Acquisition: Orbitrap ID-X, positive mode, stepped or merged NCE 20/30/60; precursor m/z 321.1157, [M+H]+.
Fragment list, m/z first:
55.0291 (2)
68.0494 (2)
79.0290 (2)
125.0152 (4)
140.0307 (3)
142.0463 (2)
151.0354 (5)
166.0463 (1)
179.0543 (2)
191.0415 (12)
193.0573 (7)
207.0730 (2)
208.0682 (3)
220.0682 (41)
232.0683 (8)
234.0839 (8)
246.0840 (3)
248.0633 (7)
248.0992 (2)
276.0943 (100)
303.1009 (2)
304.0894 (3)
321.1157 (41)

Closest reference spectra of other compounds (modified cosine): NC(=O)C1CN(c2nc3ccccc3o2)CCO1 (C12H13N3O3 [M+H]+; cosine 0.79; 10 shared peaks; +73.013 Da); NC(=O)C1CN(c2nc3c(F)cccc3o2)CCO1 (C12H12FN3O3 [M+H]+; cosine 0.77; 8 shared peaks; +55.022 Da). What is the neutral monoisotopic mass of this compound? 320.1085. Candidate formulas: C15H14F2N4O2 (-0.2 ppm), C11H21N4O3PS (+3.8 ppm), C11H23Cl2FN2O3 (+4.5 ppm); 32 CHNOPSFCl formulas within 5 ppm. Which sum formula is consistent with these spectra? C15H14F2N4O2. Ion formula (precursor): C15H15F2N4O2+. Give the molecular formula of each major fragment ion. 276.0943 C14H12F2N3O+; 220.0682 C11H8F2N3+; 191.0415 C10H5F2N2+. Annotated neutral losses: CH3NO (formamide (or NH3 + CO)) to 276.0943. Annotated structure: NC(=O)C1CN(c2ccc(-c3c(F)cccc3F)nn2)CCO1.
